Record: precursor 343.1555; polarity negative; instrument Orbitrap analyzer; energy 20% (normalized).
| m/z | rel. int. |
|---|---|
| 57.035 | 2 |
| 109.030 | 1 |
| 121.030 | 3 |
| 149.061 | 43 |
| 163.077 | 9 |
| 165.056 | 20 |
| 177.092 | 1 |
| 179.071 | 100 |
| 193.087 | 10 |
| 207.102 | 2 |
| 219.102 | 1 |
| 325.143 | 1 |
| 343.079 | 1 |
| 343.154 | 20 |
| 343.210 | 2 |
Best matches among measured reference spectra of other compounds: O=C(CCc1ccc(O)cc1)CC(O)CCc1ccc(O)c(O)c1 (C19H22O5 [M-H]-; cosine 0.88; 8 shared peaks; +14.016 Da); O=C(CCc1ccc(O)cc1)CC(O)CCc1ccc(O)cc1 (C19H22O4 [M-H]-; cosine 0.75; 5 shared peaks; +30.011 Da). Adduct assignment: [M-H]-. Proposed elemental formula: C20H24O5. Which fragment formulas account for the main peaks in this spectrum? 179.071 C10H11O3-; 165.056 C9H9O3-; 163.077 C10H11O2-; 149.061 C9H9O2-. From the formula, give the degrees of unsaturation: 9.
